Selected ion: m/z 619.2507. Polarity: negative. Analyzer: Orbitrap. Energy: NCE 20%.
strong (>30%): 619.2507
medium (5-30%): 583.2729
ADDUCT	[M+Cl]-
NEUTRAL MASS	584.2833
FORMULA	C29H44O12
CLASS	Steroid lactones
SMILES	CC1OC(OC2CC(O)C3(CO)C4C(O)CC5(C)C(C6=CC(=O)OC6)CCC5(O)C4CCC3(O)C2)C(O)C(O)C1O
NAME	ouabain
REPORTED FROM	Strophanthus kombe, Strophanthus gratus and others
